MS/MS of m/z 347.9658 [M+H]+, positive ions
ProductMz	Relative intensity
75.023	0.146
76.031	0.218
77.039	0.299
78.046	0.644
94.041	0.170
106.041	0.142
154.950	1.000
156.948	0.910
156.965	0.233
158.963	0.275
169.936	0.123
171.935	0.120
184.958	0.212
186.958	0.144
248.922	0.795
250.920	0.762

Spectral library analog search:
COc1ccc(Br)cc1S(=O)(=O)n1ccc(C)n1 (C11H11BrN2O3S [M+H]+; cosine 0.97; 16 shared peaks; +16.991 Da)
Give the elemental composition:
C10H10BrN3O4S
Compound:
5-bromo-2-methoxy-N-(5-methyl-1,2,4-oxadiazol-3-yl)benzene-1-sulfonamide
Assigned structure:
COc1ccc(Br)cc1S(=O)(=O)Nc1noc(C)n1
Instrument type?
Bruker timsTOF Pro 2
CE:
stepped 20/40/60 eV
CCS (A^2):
165.4
